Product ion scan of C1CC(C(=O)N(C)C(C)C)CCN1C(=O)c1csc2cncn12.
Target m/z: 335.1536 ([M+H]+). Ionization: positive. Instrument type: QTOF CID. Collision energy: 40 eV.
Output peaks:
74.0971:13 82.0657:22 95.9907:7 98.0065:26 123.0016:25 125.0173:15 126.0021:24 126.0919:6 150.9965:83 153.0123:37 168.1389:8 178.0077:11 180.0232:28 183.1501:11 192.0232:28 207.0591:23 234.0699:100 262.0650:42 293.1071:22 335.1541:56
